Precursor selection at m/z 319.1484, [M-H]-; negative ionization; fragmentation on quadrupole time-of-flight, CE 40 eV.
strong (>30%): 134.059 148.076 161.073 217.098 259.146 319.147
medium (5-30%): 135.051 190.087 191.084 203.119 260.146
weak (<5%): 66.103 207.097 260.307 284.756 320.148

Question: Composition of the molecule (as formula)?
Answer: C17H24N2O2S
Question: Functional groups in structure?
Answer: amide, thioether, benzene ring
Question: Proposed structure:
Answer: CCC(=O)Nc1cccc(C(=O)N2CCSC(C(C)C)C2)c1
Question: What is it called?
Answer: N-{3-[2-(propan-2-yl)thiomorpholine-4-carbonyl]phenyl}propanamide
